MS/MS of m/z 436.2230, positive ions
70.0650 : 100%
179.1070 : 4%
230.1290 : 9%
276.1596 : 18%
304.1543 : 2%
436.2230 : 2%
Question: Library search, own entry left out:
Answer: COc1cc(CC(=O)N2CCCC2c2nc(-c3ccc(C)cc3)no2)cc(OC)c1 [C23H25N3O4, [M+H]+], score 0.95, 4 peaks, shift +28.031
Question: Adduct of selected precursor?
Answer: [M+H]+
Question: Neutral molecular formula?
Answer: C25H29N3O4
Question: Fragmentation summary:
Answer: 276.1596 C16H22NO3+; 230.1290 C13H16N3O+; 179.1070 C11H15O2+; 70.0650 C4H8N+
Question: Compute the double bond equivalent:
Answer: 13
Question: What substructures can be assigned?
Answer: amide, benzene ring, pyrrolidine
Question: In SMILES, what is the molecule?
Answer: n1c(-c2ccccc2C)noc1C1CCCN1C(=O)Cc1ccc(OCC)c(OCC)c1
Question: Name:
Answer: 2-(3,4-DIETHOXYPHENYL)-1-{2-[3-(2-METHYLPHENYL)-1,2,4-OXADIAZOL-5-YL]PYRROLIDIN-1-YL}ETHAN-1-ONE
Question: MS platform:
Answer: Orbitrap ID-X
Question: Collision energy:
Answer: NCE 20
